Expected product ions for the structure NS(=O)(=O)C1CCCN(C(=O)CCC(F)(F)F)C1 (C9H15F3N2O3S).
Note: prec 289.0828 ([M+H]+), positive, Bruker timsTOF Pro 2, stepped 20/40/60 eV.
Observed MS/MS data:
strong (>30%): 84.0808 [C5H10N+] 208.0949 [C9H13F3NO+]
medium (5-30%): 289.0832 [C9H16F3N2O3S+] 272.0566 [C9H13F3NO3S+] 77.0197 [C3H3F2+] 125.0213 [C4H4F3O+] 97.0259 [C3H4F3+] 188.0888 165.0695 [C5H13N2O2S+]
weak (<5%): 160.0574 [C7H8F2NO+]
